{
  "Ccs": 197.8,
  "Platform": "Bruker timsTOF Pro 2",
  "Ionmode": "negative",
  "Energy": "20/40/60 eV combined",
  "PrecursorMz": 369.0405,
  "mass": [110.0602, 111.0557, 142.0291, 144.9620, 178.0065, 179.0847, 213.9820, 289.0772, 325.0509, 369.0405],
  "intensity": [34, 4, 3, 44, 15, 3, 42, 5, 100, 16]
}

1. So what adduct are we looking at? [M-H]-
2. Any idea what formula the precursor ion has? C16H15Cl2N2O4-
3. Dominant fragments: 325.0509 C15H15Cl2N2O2-, 213.9820 C9H6Cl2NO-, 178.0065 C9H5ClNO-, 144.9620 C6H3Cl2-, 142.0291 C9H4NO-, 111.0557 C5H7N2O-, 110.0602 C6H8NO-
4. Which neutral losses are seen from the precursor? CO2 (carbon dioxide) to 325.0509
5. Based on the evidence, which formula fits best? C16H16Cl2N2O4
6. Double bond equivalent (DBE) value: 9
7. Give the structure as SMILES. O=C(c1cc(Cl)cc(Cl)c1)N1CCN(C(=O)C2(C(=O)O)CC2)CC1
